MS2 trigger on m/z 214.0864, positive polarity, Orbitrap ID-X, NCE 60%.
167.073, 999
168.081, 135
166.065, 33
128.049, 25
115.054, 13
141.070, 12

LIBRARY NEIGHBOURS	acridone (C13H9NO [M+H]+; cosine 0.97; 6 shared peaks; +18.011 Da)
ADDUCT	[M+H]+
NEUTRAL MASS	213.0790
CANDIDATE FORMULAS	C5H13ClFN5O (-0.7 ppm), C13H11NO2 (+0.7 ppm), C6H11N7S (-2.5 ppm), C5H15N3O4S (+3.7 ppm), C8H12ClN5 (+4.7 ppm); 8 CHNOPSFCl formulas within 5 ppm
FORMULA	C13H11NO2
FRAGMENTS	168.081 C12H10N+; 167.073 C12H9N+; 166.065 C12H8N+
SMILES	OC(=O)c1nc2ccccc2cc1C1CC1
